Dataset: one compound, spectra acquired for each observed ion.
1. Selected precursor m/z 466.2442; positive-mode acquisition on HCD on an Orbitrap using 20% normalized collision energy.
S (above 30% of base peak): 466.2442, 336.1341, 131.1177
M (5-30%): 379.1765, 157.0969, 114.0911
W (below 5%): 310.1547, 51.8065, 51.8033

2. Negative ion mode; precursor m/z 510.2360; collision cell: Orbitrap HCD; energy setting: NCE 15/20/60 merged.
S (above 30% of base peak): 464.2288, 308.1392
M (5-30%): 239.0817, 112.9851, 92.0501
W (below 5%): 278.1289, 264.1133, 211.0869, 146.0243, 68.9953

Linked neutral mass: 465.2369 from 466.2442 as [M+H]+; 465.2378 from 510.2360 as [M+HCOO]-
Empirical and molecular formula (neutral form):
C25H31N5O4
Fragmentation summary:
from the [M+HCOO]- precursor, 464.2288 C25H30N5O4-; 308.1392 C18H18N3O2-; 278.1289 C17H16N3O-; 239.0817 C14H11N2O2-; 92.0501 C6H6N-
Molecular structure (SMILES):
O=C(NCCN1CCOCC1)Nc1ccc(C(=O)C=Cc2cccc(N3CCOCC3)n2)cc1
